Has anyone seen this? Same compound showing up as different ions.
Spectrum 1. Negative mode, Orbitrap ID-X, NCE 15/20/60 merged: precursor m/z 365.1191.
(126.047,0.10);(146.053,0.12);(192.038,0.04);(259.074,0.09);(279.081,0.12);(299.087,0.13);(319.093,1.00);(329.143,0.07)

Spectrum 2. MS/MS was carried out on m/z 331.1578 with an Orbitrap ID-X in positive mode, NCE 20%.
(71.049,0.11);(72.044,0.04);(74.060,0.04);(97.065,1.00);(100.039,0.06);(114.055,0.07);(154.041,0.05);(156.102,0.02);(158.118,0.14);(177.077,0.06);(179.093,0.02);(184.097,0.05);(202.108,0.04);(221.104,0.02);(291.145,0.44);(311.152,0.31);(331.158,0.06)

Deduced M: 330.1497 from 365.1191 as [M+Cl]-; 330.1505 from 331.1578 as [M+H]+.
1. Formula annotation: C14H20F2N4O3
2. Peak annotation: from the [M+H]+ precursor, 311.152 C14H20FN4O3+, 291.145 C14H19N4O3+, 158.118 C8H16NO2+, 97.065 C6H9O+, 71.049 C4H7O+
3. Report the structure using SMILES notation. Cn1ncc(NC(=O)N2CCOC(C3CCCO3)C2)c1C(F)F
